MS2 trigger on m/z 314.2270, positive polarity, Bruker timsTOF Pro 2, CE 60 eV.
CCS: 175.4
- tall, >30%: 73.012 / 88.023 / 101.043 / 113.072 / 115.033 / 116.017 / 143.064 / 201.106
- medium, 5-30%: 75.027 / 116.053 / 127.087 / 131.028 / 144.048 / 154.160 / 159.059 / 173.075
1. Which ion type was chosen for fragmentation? [M+H]+
2. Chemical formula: C16H31N3OS
3. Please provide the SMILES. C1C(C)CN(CC(C)NC(=O)N2CCCSCC2)CC1C
